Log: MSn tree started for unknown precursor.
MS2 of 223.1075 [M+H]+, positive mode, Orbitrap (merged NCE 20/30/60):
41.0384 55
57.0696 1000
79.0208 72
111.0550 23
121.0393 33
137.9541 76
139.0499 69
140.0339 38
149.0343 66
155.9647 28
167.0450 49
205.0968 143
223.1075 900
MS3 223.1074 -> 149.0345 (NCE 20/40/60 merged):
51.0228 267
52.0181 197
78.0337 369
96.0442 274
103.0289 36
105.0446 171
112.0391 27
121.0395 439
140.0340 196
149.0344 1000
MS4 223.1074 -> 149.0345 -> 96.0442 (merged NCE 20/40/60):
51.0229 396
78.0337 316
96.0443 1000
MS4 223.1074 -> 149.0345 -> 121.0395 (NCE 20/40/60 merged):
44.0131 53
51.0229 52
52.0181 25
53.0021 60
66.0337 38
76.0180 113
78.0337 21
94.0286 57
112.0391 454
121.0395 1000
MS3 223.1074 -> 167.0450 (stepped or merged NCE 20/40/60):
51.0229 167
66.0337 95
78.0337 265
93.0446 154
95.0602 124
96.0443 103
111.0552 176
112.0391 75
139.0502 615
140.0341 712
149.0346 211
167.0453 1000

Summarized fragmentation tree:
C11H15N2O3+ -(C4H10O)-> C7H5N2O2+ -(CO)-> C6H5N2O+
C11H15N2O3+ -(C4H8)-> C7H7N2O3+
1. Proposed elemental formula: C11H14N2O3
2. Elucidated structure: n1cc(C(=O)O)ccc1NC(=O)C(C)(C)C
3. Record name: 6-(2,2-Dimethyl-propionylamino)-nicotinic acid
